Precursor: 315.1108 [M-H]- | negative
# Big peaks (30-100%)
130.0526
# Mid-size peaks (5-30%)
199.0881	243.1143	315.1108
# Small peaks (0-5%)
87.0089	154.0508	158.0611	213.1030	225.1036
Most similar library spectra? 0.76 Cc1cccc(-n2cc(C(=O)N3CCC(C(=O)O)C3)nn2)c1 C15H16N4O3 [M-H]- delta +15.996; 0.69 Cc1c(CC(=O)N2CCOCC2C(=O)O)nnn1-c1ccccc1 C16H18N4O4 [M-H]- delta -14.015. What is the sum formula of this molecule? C15H16N4O4. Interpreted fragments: 130.0526 C5H8NO3-. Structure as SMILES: O=C(c1cn(-c2cccc(C)c2)nn1)N1CCOC(C(=O)O)C1. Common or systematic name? 4-[1-(3-methylphenyl)-1H-1,2,3-triazole-4-carbonyl]morpholine-2-carboxylic acid. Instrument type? Bruker timsTOF Pro 2. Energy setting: 20/40/60 eV combined. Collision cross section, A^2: 174.9.
